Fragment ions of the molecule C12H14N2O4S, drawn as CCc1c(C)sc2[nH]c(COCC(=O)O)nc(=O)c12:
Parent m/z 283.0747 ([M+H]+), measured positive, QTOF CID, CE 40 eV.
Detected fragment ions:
abundant (over 30%): 180.0486	190.0331	207.0596. less abundant (5 to 30%): 111.0274	138.0381	148.0225	165.0490	166.0329. low abundance (up to 5%): 99.0272	121.0117	132.0689	135.0273	139.0218	152.0535	162.0379	192.0359.
